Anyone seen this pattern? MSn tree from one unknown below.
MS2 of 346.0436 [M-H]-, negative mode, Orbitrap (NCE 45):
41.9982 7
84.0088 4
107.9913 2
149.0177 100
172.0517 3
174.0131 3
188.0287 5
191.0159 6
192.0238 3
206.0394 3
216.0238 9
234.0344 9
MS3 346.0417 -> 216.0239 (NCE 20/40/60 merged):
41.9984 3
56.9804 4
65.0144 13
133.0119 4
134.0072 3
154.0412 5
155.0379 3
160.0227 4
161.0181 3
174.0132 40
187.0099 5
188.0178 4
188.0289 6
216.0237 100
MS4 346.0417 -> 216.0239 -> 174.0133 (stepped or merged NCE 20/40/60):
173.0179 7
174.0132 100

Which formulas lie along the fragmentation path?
C16H13ClN3O2S- -(C6H7ClO)-> C10H6N3OS- -(C2H2O)-> C8H4N3S-
1. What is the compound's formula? C16H14ClN3O2S
2. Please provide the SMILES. O=C(NCC(O)c1cccc(Cl)c1)c1cn[nH]c1-c1ccsc1
